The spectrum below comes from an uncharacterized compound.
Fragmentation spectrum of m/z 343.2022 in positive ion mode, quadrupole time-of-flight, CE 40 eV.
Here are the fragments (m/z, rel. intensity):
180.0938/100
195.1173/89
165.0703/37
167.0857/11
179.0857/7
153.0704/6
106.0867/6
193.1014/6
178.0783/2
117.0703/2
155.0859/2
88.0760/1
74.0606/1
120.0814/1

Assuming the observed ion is [M+H]+, M is 343.2022 - 1.0073 = 342.1949 Da.
38 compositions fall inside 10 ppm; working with C20H26N2O3 (+1.7 ppm; RDBE 9).
Major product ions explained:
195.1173 C15H15+, loss of C5H12N2O3
193.1014 C15H13+, loss of C5H14N2O3
180.0938 C14H12+, loss of C6H15N2O3
179.0857 C14H11+, loss of C6H16N2O3
106.0867 C4H12NO2+, loss of C16H15NO
Substructure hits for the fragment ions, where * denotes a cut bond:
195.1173 *C(c1ccccc1C)c1ccccc1C
193.1014 *C(c1ccccc1C)c1ccccc1C
106.0867 *NCC(O)COC
The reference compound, COCC(O)CNC(=O)NC(c1ccccc1C)c1ccccc1C, has the formula C20H26N2O3.
